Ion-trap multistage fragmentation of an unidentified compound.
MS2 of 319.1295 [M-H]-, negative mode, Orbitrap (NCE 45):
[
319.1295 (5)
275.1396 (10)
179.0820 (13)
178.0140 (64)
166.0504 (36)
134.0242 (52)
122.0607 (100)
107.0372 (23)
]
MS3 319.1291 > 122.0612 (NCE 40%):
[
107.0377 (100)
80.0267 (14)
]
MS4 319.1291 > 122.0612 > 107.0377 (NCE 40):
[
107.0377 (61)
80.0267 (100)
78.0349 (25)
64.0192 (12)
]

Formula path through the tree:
C16H19N2O5- -(C9H11NO4)-> C7H8NO- -(CH3)-> C6H5NO-
Q: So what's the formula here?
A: C16H20N2O5
Q: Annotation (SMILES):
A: COc1cc(NC(=O)CN2CCCCCC2=O)ccc1C(=O)O
